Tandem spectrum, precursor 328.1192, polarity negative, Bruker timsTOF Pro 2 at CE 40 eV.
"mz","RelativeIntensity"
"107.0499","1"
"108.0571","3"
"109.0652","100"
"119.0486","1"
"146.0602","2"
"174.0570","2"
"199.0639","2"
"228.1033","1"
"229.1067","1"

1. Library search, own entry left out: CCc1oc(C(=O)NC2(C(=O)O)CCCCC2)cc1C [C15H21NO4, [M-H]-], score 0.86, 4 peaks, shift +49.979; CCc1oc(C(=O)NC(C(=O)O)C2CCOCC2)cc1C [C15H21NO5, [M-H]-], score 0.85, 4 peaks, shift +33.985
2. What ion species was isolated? [M-H]-
3. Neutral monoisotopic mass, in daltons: 329.1263
4. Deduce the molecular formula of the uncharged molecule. C18H19NO5
5. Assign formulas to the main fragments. 109.0652 C7H9O-
6. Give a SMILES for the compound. CCc1oc(C(=O)NC(C(=O)O)c2ccc3c(c2)CCO3)cc1C
